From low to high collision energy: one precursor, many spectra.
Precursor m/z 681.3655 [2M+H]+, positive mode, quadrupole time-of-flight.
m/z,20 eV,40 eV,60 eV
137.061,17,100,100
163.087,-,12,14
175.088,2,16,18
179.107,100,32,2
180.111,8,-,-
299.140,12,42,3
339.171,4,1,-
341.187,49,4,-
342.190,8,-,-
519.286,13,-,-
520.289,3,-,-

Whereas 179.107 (C11H15O2+) is the most intense fragment under gentle conditions, 137.061 (C8H9O2+) prevails under harsh ones.
- Fragment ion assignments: 341.187 C20H25N2O3+, 299.140 C17H19N2O3+, 179.107 C11H15O2+, 175.088 C10H11N2O+, 163.087 C9H11N2O+, 137.061 C8H9O2+
- Empirical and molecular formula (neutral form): C20H24N2O3
- Can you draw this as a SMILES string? COc1cc(CNc2ccc3c(c2)C(=O)NCC3)ccc1OC(C)C
- What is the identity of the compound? 7-({[3-methoxy-4-(propan-2-yloxy)phenyl]methyl}amino)-1,2,3,4-tetrahydroisoquinolin-1-one
